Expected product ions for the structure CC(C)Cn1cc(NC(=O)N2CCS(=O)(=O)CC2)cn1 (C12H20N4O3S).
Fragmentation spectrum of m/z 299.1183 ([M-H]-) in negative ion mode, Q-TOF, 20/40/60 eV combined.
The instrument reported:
63.962 8 O2S-
134.028 100 C4H8NO2S-
164.082 17 C8H10N3O-
207.126 7 C10H15N4O-
299.117 4 C12H19N4O3S-
CCS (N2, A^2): 184.5
